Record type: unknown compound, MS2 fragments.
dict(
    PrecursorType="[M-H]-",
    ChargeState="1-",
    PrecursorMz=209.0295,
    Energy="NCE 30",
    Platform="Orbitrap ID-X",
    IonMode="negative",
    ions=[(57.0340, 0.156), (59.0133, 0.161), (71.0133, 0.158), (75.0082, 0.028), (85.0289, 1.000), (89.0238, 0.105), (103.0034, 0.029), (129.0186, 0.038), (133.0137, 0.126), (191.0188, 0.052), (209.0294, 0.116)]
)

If [M-H]- is correct, the neutral compound is 209.0295 + 1.0073 = 210.0368 Da.
There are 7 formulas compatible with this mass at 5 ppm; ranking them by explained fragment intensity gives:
C6H10O8 -3.8 ppm, 100%
C7H11FO4S +2.7 ppm, 90%
C6H9F2N2O2P -0.9 ppm, 82%
Fragment-based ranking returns C6H10O8; error = -3.8 ppm, RDBE = 2.
Explaining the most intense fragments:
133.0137 C4H5O5-, loss of C2H4O3
85.0289 C4H5O2-, loss of C2H4O6
71.0133 C3H3O2-, loss of C3H6O6
59.0133 C2H3O2-, loss of C4H6O6; acetate or sugar cross-ring ion
57.0340 C3H5O-, loss of C3H4O7
Verdict: mucic acid, formula C6H10O8, SMILES C(O)(C(=O)O)C(O)C(O)C(O)C(=O)O.
Anyone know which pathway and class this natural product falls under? Fatty acids > Fatty Acids and Conjugates > Hydroxy fatty acids
